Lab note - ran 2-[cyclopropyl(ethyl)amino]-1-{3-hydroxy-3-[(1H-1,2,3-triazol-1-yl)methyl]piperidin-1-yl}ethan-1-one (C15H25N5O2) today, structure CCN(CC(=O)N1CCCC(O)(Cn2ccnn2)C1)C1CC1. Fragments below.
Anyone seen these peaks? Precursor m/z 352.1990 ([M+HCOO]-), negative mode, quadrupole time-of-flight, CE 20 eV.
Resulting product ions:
dominant at m/z 165.115, 306.191.
intermediate at m/z 68.024, 69.032, 234.123, 280.091, 306.148.
minor at m/z 167.083.
